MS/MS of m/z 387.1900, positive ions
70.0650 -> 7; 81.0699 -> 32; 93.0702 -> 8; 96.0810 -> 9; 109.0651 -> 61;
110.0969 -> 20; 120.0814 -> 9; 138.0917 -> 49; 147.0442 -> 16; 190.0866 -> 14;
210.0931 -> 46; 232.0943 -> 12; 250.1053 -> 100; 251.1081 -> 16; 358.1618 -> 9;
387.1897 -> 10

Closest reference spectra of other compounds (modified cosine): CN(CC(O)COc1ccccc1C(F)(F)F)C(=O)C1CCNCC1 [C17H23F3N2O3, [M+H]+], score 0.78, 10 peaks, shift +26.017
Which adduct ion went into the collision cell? [M+H]+
Proposed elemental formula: C19H25F3N2O3
Fragment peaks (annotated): 250.1053 C11H15F3NO2+, 232.0943 C11H13F3NO+, 190.0866 C11H12NO2+, 147.0442 C9H7O2+, 138.0917 C8H12NO+, 110.0969 C7H12N+, 109.0651 C7H9O+, 81.0699 C6H9+
What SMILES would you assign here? CN(CC(O)COc1ccccc1C(F)(F)F)C(=O)C1CC12CCNCC2
Identify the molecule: N-{2-hydroxy-3-[2-(trifluoromethyl)phenoxy]propyl}-N-methyl-6-azaspiro[2.5]octane-1-carboxamide
MS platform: Bruker timsTOF Pro 2
Collision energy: 40 eV
Collision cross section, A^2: 188.7
